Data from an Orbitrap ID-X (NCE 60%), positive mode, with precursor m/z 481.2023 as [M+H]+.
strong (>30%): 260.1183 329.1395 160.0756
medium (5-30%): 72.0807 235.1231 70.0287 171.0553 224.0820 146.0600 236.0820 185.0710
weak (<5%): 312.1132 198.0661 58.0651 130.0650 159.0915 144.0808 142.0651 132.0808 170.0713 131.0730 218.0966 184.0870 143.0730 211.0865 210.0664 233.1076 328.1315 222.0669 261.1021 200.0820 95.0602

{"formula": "C24H28N6O3S", "fragments": "329.1395 C20H17N4O+; 312.1132 C20H14N3O+; 224.0820 C13H10N3O+; 198.0661 C11H8N3O+; 185.0710 C11H9N2O+; 171.0553 C10H7N2O+; 146.0600 C9H8NO+; 72.0807 C4H10N+", "rdbe": "14", "name": "Sulfatinib", "smiles": "Cc1cc2cc(Oc3ccnc(Nc4cccc(CS(=O)(=O)NCCN(C)C)c4)n3)ccc2[nH]1"}
